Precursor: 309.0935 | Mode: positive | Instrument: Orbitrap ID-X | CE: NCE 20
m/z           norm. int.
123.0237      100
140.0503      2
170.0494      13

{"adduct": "[M+H]+", "candidate_formulas": "C8H16ClF3N4O3 (-0.3 ppm), C12H13FN6OS (+2.2 ppm), C19H16O2S (-2.8 ppm), C11H15ClF2N4O2 (+3.5 ppm), C17H10F2N4 (-3.7 ppm); 29 CHNOPSFCl formulas within 5 ppm", "formula": "C12H13FN6OS", "fragments": "170.0494 C5H8N5S+; 123.0237 C7H4FO+", "smiles": "CCCn1nnc(NC(=S)NC(=O)c2ccc(F)cc2)n1"}
